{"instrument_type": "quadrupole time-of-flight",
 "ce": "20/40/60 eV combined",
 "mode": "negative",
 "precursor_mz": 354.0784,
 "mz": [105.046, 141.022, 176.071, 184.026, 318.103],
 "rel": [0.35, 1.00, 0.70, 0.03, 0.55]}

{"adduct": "[M+Cl]-", "neutral_mass": "319.1088", "formula": "C16H18ClN3O2", "fragments": "318.103 C16H17ClN3O2-; 176.071 C10H10NO2-; 141.022 C6H6ClN2-", "rdbe": "9", "smiles": "Cc1nccc(NC(=O)NC(CO)Cc2ccccc2)c1Cl"}
